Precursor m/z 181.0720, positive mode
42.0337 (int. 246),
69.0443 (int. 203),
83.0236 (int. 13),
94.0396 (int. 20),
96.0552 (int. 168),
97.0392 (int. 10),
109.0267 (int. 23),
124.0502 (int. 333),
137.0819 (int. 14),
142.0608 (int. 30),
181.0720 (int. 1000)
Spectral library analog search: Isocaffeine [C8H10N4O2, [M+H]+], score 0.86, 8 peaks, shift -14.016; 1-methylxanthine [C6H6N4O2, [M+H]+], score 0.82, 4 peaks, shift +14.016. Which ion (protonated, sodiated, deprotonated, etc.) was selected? [M+H]+. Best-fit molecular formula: C7H8N4O2. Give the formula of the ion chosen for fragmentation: C7H9N4O2+. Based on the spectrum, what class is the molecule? Imidazopyrimidines / Purines and purine derivatives. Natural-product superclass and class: Alkaloids / Pseudoalkaloids. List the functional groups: imidazole; pyrimidine. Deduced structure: Cn1c(=O)c2[nH]cnc2n(C)c1=O. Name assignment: theophylline. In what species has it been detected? Paullinia cupana, Ilex paraguariensis, Theobroma cacao, Camellia sinensis and 11 more. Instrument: Orbitrap ID-X. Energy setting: NCE 20/45/60 merged.
